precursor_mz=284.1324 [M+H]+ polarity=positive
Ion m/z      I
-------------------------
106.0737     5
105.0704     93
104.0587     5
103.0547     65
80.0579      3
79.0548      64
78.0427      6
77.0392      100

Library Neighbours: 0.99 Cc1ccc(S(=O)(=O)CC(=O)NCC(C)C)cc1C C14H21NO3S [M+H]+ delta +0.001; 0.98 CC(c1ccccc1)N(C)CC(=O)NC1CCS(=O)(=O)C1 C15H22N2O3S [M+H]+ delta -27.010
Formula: C14H21NO3S
Diagnostic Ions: 77.0392 = phenyl
Groups: sulfone, alcohol, tertiary amine, benzene ring
Smiles: CCN(CCc1ccccc1)C1CS(=O)(=O)CC1O
Name: rac-(3R,4R)-3-[ethyl(2-phenylethyl)amino]-4-hydroxy-1lambda6-thiolane-1,1-dione
Instrument: Bruker timsTOF Pro 2
Collision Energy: 60 eV
Ccs: 162.7
